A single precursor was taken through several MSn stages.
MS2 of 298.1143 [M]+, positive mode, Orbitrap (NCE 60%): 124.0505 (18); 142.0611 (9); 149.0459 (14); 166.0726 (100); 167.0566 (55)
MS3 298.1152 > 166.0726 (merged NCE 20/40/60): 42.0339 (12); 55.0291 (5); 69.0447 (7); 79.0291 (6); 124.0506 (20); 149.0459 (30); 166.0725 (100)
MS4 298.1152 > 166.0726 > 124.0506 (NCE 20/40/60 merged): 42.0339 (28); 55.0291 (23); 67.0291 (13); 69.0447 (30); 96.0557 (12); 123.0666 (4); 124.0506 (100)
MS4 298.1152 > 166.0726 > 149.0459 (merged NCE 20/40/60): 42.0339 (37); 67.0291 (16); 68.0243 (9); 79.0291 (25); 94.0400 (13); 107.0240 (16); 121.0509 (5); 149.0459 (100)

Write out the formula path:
C11H16N5O5+ -(C5H8O4)-> C6H8N5O+ -(CH2N2)-> C5H6N3O+
C11H16N5O5+ -(C5H8O4)-> C6H8N5O+ -(H3N)-> C6H5N4O+
- Molecular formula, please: C11H16N5O5+
- Enter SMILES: O=c1nc(N)[nH]c2c1n(C)c[n+]2C1OC(CO)C(O)C1O
